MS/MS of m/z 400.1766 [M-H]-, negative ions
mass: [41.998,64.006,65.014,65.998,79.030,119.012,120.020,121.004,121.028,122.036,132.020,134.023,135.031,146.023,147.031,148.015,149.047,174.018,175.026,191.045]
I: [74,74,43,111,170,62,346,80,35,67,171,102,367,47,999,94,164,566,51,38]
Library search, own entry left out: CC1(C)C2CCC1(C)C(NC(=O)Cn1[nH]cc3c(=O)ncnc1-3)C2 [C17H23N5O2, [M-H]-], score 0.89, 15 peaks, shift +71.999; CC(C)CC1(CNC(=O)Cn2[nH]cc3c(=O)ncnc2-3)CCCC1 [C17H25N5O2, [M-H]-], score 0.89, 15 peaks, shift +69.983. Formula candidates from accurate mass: C13H29FN5O6P (-0.2 ppm), C10H25ClF5N9 (-0.7 ppm), C23H23N5O2 (-3.2 ppm); 42 CHNOPSFCl formulas within 5 ppm. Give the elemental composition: C23H23N5O2. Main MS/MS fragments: 174.018 C7H2N4O2-, 149.047 C6H5N4O-, 147.031 C6H3N4O-, 135.031 C5H3N4O-, 134.023 C5H2N4O-, 132.020 C6H2N3O-, 120.020 C5H2N3O-, 41.998 CNO-. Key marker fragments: 41.998 = cyanate. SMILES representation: O=C(Cn1ncc2c(=O)[nH]cnc21)NC(CCCc1ccccc1)c1ccccc1. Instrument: Orbitrap ID-X. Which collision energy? NCE 60%.
